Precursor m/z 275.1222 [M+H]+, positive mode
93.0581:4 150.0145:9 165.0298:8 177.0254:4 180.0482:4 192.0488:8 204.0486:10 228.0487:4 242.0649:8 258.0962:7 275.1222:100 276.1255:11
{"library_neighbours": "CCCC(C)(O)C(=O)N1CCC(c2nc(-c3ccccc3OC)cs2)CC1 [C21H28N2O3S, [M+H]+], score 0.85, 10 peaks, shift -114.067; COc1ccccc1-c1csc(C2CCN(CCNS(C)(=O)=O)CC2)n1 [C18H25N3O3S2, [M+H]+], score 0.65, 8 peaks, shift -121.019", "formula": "C15H18N2OS", "fragments": "258.0962 C15H16NOS+; 242.0649 C14H12NOS+; 204.0486 C11H10NOS+; 192.0488 C10H10NOS+; 177.0254 C9H7NOS+", "rdbe": "8", "groups": "methoxy, secondary amine, benzene ring, piperidine, thiazole", "smiles": "COc1ccccc1-c1csc(C2CCNCC2)n1", "name": "4-[4-(2-methoxyphenyl)-1,3-thiazol-2-yl]piperidine", "instrument": "Bruker timsTOF Pro 2", "collision_energy": "stepped 20/40/60 eV", "ccs": "161.7"}
